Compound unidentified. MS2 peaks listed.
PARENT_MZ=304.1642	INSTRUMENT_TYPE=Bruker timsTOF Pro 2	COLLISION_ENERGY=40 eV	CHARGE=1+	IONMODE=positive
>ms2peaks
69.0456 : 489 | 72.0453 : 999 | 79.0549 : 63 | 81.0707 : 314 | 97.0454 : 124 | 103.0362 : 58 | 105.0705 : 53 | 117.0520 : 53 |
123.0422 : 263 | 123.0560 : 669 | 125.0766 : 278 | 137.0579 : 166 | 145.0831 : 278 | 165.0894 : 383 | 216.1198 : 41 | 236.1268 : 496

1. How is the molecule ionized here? [M+H]+
2. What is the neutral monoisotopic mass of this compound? 303.1558
3. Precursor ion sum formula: C14H21F3N3O+
4. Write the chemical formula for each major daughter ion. 236.1268 C11H17F3NO+, 165.0894 C8H12F3+, 123.0560 C6H7N2O+, 72.0453 C3H6NO+, 69.0456 C3H5N2+
5. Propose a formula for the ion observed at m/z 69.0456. C3H5N2+
6. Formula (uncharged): C14H20F3N3O
7. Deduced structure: O=C(CCn1cccn1)NC1CCCCC1CC(F)(F)F
